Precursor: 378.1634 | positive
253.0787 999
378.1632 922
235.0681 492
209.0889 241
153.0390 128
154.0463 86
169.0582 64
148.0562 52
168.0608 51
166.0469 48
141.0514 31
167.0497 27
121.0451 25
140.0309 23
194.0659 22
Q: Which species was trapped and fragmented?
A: [M+H]+
Q: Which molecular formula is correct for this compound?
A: C19H21F2N3O3
Q: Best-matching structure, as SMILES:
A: Cc1nn(-c2ccc(F)cc2F)c(C)c1C(=O)OCC(=O)NC1CCCC1
Q: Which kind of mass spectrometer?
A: Bruker timsTOF Pro 2
Q: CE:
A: 20/40/60 eV combined
Q: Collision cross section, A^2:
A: 196.9
